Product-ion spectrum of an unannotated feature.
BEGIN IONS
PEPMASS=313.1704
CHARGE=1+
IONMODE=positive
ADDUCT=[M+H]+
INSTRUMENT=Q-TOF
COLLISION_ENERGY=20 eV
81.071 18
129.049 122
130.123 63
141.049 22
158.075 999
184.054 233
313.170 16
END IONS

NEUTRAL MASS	312.1620
PRECURSOR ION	C14H25N4O2S+
FRAGMENTS	184.054 C7H10N3OS+, 158.075 C6H12N3S+, 129.049 C5H9N2S+
FORMULA	C14H24N4O2S
RDBE	5
GROUPS	methoxy; urea
SMILES	COCC1(CNC(=O)NCc2nnc(C(C)C)s2)CCC1
NAME	3-{[1-(methoxymethyl)cyclobutyl]methyl}-1-{[5-(propan-2-yl)-1,3,4-thiadiazol-2-yl]methyl}urea
